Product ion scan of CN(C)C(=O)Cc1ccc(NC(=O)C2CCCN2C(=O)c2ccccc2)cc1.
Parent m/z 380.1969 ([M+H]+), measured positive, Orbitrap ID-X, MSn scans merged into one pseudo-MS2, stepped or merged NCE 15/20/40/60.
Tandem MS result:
peak_mz  intensity  assignment
202.086  0.49  C12H12NO2+
174.091  0.45  C11H12NO+
105.034  1.00  C7H5O+
95.049  0.27
77.039  0.26  C6H5+
53.039  0.03  C4H5+
51.023  0.26  C4H3+
